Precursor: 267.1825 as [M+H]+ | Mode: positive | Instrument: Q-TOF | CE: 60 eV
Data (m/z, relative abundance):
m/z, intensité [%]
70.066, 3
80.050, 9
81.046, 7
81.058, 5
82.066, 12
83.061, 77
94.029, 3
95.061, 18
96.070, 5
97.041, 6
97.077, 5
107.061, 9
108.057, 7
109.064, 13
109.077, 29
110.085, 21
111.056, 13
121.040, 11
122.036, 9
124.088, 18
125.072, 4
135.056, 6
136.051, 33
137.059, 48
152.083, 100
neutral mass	266.1743
formula	C13H22N4O2
rdbe	5
name	3-[(1-hydroxycyclobutyl)methyl]-3-methyl-1-(1,3,5-trimethyl-1H-pyrazol-4-yl)urea
smiles	Cc1nn(C)c(C)c1NC(=O)N(C)CC1(O)CCC1
